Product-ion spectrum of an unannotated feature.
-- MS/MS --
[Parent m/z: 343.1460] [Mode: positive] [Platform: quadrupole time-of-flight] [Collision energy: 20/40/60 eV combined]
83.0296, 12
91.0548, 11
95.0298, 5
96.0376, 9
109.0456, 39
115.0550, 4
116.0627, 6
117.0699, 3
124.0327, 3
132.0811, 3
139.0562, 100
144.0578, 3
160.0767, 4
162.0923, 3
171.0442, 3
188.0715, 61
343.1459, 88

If [M+H]+ is correct, the neutral compound is 343.1460 - 1.0073 = 342.1387 Da.
66 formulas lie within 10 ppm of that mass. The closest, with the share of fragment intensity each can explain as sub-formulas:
C12H19FN8OS +0.2 ppm, 100%
C19H19FN2O3 +2.2 ppm, 100%
C14H20ClFN6O +4.7 ppm, 100%
C13H20FN6O2P +5.2 ppm, 100%
No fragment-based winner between C19H19FN2O3 and C12H19FN8OS; C19H19FN2O3 is assigned (+2.2 ppm, RDBE 11).
What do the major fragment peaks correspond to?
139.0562 C8H8FO+, loss of C11H12N2O2
132.0811 C9H10N+, loss of C10H10FNO3
124.0327 C7H5FO+, loss of C12H15N2O2
109.0456 C7H6F+, loss of C12H14N2O3; fluorobenzyl
96.0376 C6H5F+, loss of C13H15N2O3
95.0298 C6H4F+, loss of C13H16N2O3
83.0296 C5H4F+, loss of C14H16N2O3
Q: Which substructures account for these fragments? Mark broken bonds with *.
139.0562 *Cc1cc(F)cc(OC)c1
124.0327 *c1cc(F)cc(OC)c1
109.0456 *Cc1cc(*)cc(F)c1
96.0376 *c1cc(*)cc(F)c1
Formula C19H19FN2O3 - structure N1C(=O)CCCc2cc(C(=O)NCc3cc(F)cc(OC)c3)ccc21.
